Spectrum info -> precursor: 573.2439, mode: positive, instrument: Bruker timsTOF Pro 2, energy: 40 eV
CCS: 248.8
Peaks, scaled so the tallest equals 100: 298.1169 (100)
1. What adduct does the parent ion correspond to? [2M+Na]+
2. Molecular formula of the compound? C14H17N3O3
3. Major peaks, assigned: 298.1169 C14H17N3NaO3+
